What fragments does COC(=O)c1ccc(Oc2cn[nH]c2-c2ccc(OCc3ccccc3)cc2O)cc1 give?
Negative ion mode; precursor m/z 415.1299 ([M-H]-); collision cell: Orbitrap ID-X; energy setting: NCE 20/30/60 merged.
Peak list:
mass/charge = 90.0341 134.0236 145.0396 151.0388 172.0265 189.0291 268.0596 269.0675 324.0732 415.1281
norm. int. = 10 100 6 11 2 17 12 14 80 16
